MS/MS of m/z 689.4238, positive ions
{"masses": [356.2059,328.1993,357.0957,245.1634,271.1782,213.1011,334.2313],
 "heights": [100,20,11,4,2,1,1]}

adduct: [2M+Na]+
formula: C17H27N5O2
smiles: CC(=O)N1CCCCCC1C1CCN(C(=O)c2cnnn2C)CC1
instrument: Bruker timsTOF Pro 2
collision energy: 60 eV
ccs: 249.4
